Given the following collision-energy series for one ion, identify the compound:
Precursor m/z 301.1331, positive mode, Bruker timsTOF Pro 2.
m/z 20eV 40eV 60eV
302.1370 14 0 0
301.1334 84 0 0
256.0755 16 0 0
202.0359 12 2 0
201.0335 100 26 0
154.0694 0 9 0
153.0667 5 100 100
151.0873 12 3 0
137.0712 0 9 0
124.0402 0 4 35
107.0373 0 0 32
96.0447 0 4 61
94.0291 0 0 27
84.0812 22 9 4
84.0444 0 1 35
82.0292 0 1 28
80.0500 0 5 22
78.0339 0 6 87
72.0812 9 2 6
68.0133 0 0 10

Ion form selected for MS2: [M+H]+. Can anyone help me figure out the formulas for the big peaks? 256.0755 C10H14N3O3S+, 201.0335 C7H9N2O3S+, 84.0812 C5H10N+, 80.0500 C5H6N+, 78.0339 C5H4N+. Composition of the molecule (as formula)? C12H20N4O3S. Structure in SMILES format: O=C(NC)c1cc(S(=O)(=O)N2CC(N(C)C)C2)cn1C.
